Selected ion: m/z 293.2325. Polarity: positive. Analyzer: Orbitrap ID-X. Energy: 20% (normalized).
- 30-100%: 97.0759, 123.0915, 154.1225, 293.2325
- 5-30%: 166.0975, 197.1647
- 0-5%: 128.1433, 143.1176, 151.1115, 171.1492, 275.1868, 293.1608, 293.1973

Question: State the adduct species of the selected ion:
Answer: [M+H]+
Question: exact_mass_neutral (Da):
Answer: 292.2263
Question: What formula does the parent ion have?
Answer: C16H29N4O+
Question: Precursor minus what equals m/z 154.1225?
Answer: C7H13N3
Question: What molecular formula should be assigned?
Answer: C16H28N4O
Question: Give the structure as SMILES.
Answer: Cc1c(C(C)NC(=O)N(C)CC2CCCCC2)cnn1C
